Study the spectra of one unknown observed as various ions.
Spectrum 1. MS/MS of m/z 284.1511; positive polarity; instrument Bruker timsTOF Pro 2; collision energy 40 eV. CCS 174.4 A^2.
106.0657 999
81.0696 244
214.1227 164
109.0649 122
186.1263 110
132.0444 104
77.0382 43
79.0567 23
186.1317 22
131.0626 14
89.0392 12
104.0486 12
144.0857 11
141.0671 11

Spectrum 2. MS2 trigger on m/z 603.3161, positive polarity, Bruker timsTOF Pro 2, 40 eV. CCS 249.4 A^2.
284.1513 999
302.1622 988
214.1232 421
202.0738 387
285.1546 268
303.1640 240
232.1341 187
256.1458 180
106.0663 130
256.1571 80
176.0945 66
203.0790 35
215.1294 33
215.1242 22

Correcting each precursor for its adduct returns 301.1544 from 284.1511 as [M+H-H2O]+, 301.1544 from 603.3161 as [2M+H]+.
1. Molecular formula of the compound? C15H19N5O2
2. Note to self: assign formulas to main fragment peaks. from the [2M+H]+ precursor, 302.1622 C15H20N5O2+, 284.1513 C15H18N5O+, 232.1341 C14H18NO2+, 214.1232 C14H16NO+, 202.0738 C9H8N5O+
3. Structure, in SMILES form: C1CCCC(O)(C(=O)Nc2ccc(Cc3nnn[nH]3)cc2)C1
